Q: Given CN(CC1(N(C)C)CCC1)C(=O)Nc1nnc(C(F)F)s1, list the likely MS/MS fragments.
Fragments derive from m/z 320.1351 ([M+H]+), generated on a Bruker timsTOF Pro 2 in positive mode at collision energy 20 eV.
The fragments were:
84.0817 31
98.0972 140
112.1128 437
143.1551 999
169.1342 839
177.9888 65
275.0781 260
320.1361 650
CCS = 172.5
